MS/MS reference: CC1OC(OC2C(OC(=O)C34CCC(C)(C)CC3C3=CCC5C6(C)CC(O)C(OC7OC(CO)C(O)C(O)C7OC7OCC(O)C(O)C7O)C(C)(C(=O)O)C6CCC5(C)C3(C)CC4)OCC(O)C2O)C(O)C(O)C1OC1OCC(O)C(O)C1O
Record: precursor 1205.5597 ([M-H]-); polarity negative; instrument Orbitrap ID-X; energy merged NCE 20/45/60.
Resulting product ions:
# Peak m/z	RelativeIntensity (%)	Ion
71.0135	79.0	C3H3O2-
85.0291	34.6	C4H5O2-
89.0240	67.5	C3H5O3-
113.0240	37.5	C5H5O3-
131.0346	38.3	C5H7O4-
143.0345	33.8	C6H7O4-
337.1114	40.8	C13H21O10-
439.3199	100.0
